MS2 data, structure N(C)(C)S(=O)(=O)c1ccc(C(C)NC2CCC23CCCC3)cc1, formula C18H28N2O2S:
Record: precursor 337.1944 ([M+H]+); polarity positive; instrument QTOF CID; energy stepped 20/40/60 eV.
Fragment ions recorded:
148.112 [100] | 109.102 [43] | 212.074 [33] |
67.054 [20] | 337.195 [15] | 133.089 [15] |
132.081 [7] | 126.128 [6]
CCS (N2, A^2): 190.5
